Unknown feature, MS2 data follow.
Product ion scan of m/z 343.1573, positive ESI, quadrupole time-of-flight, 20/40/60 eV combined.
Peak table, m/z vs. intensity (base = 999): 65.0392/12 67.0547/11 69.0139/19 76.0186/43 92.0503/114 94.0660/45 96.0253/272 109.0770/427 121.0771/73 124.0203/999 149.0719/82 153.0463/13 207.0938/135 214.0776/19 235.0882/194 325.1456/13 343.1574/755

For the [M+H]+ case the neutral comes to 343.1573 - 1.0073 = 342.1500 Da.
Of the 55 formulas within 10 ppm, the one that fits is C18H19FN4O2 (+2.4 ppm, RDBE 11).
Diagnostic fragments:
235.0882 C12H12FN2O2+, loss of C6H8N2
207.0938 C11H12FN2O+, loss of C7H8N2O
124.0203 C6H3FNO+, loss of C12H17N3O
96.0253 C5H3FN+, loss of C13H17N3O2
76.0186 C5H2N+, loss of C13H18FN3O2
Substructures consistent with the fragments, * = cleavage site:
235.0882 *C(=O)C1CCCN(C(=O)c2ccncc2F)C1
207.0938 *C1CCCN(C(=O)c2ccncc2F)C1
124.0203 *C(=O)c1ccncc1F
96.0253 *c1ccncc1F
The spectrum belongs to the C18H19FN4O2 compound O=C(Nc1ccc(C)cn1)C1CCCN(C(=O)c2ccncc2F)C1.
